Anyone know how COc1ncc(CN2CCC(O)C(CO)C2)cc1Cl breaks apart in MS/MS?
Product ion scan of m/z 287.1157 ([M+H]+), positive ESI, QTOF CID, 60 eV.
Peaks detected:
**over 30%** 87.000
**5 to 30%** 128.027 [C6H7ClN+]	156.022 [C7H7ClNO+]	114.995
**up to 5%** 93.058 [C6H7N+]	92.050 [C6H6N+]	127.019	99.000
Collision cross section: 169.7
